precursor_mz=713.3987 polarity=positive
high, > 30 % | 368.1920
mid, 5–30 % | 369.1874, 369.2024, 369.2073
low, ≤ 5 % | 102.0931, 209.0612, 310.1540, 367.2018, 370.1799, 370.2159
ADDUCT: [2M+Na]+
FORMULA: C19H27N3O3
SMILES: CC(NC(=O)C1CCN(C(=O)N(C)C)CC1)C1COc2ccccc21
NAME: N4-[1-(2,3-dihydro-1-benzofuran-3-yl)ethyl]-N1,N1-dimethylpiperidine-1,4-dicarboxamide
INSTRUMENT: Bruker timsTOF Pro 2
COLLISION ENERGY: 60 eV
CCS: 259.8
